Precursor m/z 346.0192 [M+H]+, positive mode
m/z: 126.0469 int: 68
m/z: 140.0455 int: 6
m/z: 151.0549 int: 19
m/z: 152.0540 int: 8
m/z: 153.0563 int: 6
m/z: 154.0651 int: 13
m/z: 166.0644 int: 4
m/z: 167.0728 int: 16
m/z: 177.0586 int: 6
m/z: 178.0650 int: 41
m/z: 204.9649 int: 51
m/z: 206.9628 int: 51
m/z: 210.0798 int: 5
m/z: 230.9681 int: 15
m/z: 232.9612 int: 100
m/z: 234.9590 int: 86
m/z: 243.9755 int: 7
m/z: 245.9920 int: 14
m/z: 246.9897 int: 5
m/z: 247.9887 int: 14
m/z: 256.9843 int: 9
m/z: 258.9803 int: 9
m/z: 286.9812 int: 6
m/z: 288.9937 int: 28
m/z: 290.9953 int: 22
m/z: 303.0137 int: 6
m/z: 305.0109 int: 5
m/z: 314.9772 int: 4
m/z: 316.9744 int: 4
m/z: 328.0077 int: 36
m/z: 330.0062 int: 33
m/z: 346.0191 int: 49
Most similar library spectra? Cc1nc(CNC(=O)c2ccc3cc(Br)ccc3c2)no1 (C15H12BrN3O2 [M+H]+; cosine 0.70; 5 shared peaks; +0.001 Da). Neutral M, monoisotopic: 345.0113. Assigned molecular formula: C15H12BrN3O2. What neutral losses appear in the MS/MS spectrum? H2O (water) to 328.0077; CH5N (methylamine) to 314.9772. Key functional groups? amide, benzene ring, aryl bromide. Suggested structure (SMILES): CNC(=O)Cc1noc(-c2cc(Br)cc3ccccc23)n1. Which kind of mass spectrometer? Bruker timsTOF Pro 2. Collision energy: stepped 20/40/60 eV. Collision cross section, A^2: 170.2.
